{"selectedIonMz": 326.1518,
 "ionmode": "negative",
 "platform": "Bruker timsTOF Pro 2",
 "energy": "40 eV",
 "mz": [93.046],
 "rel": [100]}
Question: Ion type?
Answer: [M-H]-
Question: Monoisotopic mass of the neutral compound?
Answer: 327.1583
Question: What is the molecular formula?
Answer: C18H21N3O3
Question: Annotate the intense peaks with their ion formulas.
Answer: 93.046 C5H5N2-
Question: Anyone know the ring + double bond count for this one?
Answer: 10
Question: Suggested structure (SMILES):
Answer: CCOc1ccccc1C(CC(=O)Nc1ccncc1)NC(C)=O
